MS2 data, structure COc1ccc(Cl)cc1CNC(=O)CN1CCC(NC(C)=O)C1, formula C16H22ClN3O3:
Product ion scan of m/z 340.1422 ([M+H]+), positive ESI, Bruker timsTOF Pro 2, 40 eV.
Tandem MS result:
82.065 999 C5H8N+
99.092 61 C5H11N2+
125.016 87 C7H6Cl+
141.103 313 C7H13N2O+
155.026 109 C8H8ClO+
169.133 21
CCS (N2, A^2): 186.1
